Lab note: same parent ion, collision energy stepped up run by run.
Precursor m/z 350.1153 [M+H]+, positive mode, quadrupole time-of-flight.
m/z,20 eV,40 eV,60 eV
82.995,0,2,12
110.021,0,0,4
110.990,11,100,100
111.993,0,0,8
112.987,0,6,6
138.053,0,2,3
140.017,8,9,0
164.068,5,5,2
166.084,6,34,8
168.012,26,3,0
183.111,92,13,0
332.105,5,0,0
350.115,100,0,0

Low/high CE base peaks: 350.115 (C14H19F3N3O2S+) / 110.990 (C5H3OS+).
FRAGMENTS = 183.111 C7H14F3N2+; 168.012 C7H6NO2S+; 166.084 C7H11F3N+; 110.990 C5H3OS+; 82.995 C4H3S+
FORMULA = C14H18F3N3O2S
SMILES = O=C(CNC(=O)c1ccsc1)NCC1CCN(CC(F)(F)F)C1
NAME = 2-[(thiophen-3-yl)formamido]-N-{[1-(2,2,2-trifluoroethyl)pyrrolidin-3-yl]methyl}acetamide
